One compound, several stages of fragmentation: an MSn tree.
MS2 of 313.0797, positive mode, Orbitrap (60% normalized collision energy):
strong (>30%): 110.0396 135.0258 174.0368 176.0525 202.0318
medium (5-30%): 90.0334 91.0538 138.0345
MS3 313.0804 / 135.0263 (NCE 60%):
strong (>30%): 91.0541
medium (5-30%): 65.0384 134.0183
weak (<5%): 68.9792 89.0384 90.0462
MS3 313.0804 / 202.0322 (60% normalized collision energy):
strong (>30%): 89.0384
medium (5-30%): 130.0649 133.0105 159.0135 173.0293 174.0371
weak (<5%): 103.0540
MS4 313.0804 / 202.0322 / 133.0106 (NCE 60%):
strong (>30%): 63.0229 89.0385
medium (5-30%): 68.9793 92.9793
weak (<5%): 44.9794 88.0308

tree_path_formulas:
C17H14FN2OS+, minus C6H6FN gives C11H8NOS+
Adduct: [M+H]+
Formula: C17H13FN2OS
Smiles: Cc1nc(-c2ccc(C(=O)Nc3ccccc3F)cc2)cs1
Name: N-(2-fluorophenyl)-4-(2-methyl-1,3-thiazol-4-yl)benzamide
